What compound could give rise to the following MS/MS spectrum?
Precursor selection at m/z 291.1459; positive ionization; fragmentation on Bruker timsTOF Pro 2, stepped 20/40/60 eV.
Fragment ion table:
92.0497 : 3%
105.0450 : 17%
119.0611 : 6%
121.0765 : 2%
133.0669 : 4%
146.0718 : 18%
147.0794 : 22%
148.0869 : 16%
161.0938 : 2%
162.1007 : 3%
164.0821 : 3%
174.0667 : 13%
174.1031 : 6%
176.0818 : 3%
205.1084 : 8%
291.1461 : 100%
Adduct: [M+H]+
Neutral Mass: 290.1379
Precursor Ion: C14H19N4O3+
Fragments: 205.1084 C10H13N4O+, 174.0667 C9H8N3O+, 148.0869 C8H10N3+, 146.0718 C8H8N3+
Formula: C14H18N4O3
Rdbe: 8
Groups: amide, alcohol, pyridine, pyrazole
Name: N-[(3R,4S)-4-hydroxyoxolan-3-yl]-N,1,6-trimethyl-1H-pyrazolo[3,4-b]pyridine-4-carboxamide
Smiles: CN(C(=O)c1cc(C)nc2c1cnn2C)C1COCC1O
